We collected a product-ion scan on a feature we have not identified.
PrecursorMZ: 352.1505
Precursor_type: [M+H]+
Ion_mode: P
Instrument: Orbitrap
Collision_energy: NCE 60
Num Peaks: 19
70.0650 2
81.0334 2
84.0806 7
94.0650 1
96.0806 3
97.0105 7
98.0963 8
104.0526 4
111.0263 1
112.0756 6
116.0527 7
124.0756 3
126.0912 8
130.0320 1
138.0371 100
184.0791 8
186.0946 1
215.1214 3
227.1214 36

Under [M+H]+, neutral M equals 352.1505 - 1.0073 = 351.1432 Da.
Filtering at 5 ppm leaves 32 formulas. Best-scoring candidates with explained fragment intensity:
C14H23F2N3O3S +1.2 ppm, 100%
C17H25N3OS2 -1.9 ppm, 100%
C19H26ClNOS +2.5 ppm, 81%
C17H22FN3O2S +4.4 ppm, 100%
Equal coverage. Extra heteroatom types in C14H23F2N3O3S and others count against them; C17H25N3OS2 stands (-1.9 ppm, RDBE 7).
Fragment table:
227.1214 C11H19N2OS+, loss of C6H7NS
184.0791 C9H14NOS+, loss of C8H12N2S
138.0371 C7H8NS+, loss of C10H18N2OS
126.0912 C7H12NO+, loss of C10H14N2S2
98.0963 C6H12N+, loss of C11H14N2OS2
What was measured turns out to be O=C(C1CCCN(Cc2nc3c(s2)CCC3)C1)N1CCSCC1, i.e. C17H25N3OS2.
